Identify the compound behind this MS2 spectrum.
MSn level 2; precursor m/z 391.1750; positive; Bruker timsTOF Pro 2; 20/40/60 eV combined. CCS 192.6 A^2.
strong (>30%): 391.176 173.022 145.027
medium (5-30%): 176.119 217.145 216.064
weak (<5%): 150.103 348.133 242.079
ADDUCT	[M+H]+
FORMULA	C20H21F3N4O
GROUPS	amide, aniline nitrogen, benzene ring, piperazine, pyrimidine, trifluoromethyl
SMILES	O=C(c1ccc(C(F)(F)F)cc1)N1CCN(c2ncc3c(n2)CCCC3)CC1
